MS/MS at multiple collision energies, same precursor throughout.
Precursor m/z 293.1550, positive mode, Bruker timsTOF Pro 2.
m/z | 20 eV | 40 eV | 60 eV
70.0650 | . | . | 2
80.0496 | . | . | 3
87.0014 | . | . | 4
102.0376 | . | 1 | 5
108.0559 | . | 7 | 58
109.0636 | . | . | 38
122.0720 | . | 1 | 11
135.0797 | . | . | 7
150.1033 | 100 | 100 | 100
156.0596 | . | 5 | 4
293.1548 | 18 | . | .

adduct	[M+H]+
fragments	150.1033 C8H12N3+; 122.0720 C6H8N3+; 109.0636 C5H7N3+; 108.0559 C5H6N3+
formula	C13H20N6S
smiles	CC(C)c1nsc(NCCc2nnc3n2CCCC3)n1
name	3-(propan-2-yl)-N-(2-{5H,6H,7H,8H-[1,2,4]triazolo[4,3-a]pyridin-3-yl}ethyl)-1,2,4-thiadiazol-5-amine
